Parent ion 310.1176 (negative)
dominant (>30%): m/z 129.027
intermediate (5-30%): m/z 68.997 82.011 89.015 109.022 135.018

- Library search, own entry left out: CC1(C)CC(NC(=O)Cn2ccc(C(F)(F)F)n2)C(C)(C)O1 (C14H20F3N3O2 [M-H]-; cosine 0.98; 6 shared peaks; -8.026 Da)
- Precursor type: [M-H]-
- Top-ranked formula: C15H16F3N3O
- Which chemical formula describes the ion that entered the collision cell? C15H15F3N3O-
- Label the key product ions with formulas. 135.018 C4H2F3N2-, 129.027 C5H3F2N2-, 68.997 CF3-
- functional_groups: amide; benzene ring; pyrazole; trifluoromethyl
- What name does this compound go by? N-(2-phenylpropyl)-2-[3-(trifluoromethyl)-1H-pyrazol-1-yl]acetamide
- Can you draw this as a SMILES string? c1ccc(C(C)CNC(=O)Cn2ccc(C(F)(F)F)n2)cc1
- Instrument: Bruker timsTOF Pro 2
- Collision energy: 40 eV
- Collision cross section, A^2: 173.3
